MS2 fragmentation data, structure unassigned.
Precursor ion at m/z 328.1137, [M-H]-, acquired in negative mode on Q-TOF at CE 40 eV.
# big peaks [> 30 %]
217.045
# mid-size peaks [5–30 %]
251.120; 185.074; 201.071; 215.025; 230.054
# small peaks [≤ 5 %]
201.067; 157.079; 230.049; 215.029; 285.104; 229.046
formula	C17H19N3O2S
smiles	Cc1c(-c2ccccc2)[nH]c(SC2CCCCNC2=O)nc1=O
